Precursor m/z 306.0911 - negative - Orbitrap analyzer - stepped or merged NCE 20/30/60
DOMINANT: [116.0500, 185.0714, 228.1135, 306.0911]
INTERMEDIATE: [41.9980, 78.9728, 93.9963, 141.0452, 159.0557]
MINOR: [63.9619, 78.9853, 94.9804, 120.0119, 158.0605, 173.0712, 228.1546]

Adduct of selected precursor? [M-H]-
Anyone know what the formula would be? C14H17N3O3S
Give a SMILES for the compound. CS(=O)(=O)N1CCN(C(=O)c2cccc3cc[nH]c23)CC1
